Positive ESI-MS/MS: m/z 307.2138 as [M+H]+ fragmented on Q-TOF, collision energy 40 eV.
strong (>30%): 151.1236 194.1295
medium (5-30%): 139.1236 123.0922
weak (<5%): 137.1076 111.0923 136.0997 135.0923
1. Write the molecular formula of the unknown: C16H26N4O2
2. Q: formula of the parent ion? C16H27N4O2+
3. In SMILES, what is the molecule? CCc1nn(C)c(CC)c1CNC(=O)NC1CC2CCC1O2
